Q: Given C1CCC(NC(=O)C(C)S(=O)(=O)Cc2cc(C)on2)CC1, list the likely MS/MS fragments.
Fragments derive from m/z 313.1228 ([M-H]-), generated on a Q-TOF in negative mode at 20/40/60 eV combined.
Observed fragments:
109.052:0.30; 124.077:0.32 <C7H10NO->; 154.125:0.54 <C9H16NO->; 191.119:0.50; 207.151:0.80; 217.077:0.22 <C9H15NO3S->; 218.085:1.00 <C9H16NO3S->; 249.162:0.21
Collision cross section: 172.7
